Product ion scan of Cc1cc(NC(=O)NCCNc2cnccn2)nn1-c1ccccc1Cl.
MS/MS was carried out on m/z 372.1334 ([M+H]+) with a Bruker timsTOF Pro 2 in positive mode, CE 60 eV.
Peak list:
122.0720	77.7 "C6H8N3+"
130.0637	75.9
131.0718	100.0
156.0685	47.5 "C10H8N2+"
164.0269	64.2
165.0231	53.8
167.0312	50.8
234.0432	69.8 "C11H9ClN3O+"
